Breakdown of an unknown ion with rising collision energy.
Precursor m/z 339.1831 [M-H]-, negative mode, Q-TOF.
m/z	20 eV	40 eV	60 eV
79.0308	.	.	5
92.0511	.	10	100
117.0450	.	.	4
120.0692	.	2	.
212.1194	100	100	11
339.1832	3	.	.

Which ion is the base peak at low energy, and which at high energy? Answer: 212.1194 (C13H14N3-) and 92.0511 (C6H6N-), respectively.
What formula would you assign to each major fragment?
212.1194 C13H14N3-, 92.0511 C6H6N-
Top-ranked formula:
C19H24N4O2
Predicted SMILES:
Cc1c(C2CC2)nn(-c2ccccc2)c1NC(=O)NCC1(CO)CC1
